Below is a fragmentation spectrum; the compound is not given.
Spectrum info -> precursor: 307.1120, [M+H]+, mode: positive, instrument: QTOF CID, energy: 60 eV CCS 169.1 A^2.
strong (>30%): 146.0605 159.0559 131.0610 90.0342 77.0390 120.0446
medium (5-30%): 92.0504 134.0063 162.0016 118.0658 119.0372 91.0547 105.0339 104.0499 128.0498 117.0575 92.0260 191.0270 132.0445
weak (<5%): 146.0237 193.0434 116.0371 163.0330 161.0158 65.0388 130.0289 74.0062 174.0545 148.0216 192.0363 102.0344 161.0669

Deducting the [M+H]+ adduct from the precursor gives 307.1120 - 1.0073 = 306.1047 Da.
53 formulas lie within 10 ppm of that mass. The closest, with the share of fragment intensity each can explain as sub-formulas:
C15H16ClFN4 -0.1 ppm, 84%
C10H13F3N6O2 -1.6 ppm, 73%
C13H12F2N6O +2.1 ppm, 88%
C15H18N2O3S +3.0 ppm, 95%
C9H19N6O2PS +6.3 ppm, 79%
Unlike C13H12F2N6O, C15H18N2O3S can explain m/z 162.0016, namely as C8H4NOS+.
Consensus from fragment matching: C15H18N2O3S (+3.0 ppm error, RDBE 8).
Observed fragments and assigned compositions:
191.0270 C9H7N2OS+, loss of C6H12O2
162.0016 C8H4NOS+, loss of C7H15NO2
159.0559 C9H7N2O+, loss of C6H12O2S
131.0610 C8H7N2+, loss of C7H12O3S
77.0390 C6H5+, loss of C9H14N2O3S; phenyl
Result: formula C15H18N2O3S, SMILES CCCOC(=O)C(C)Sc1nc2ccccc2c(=O)n1C
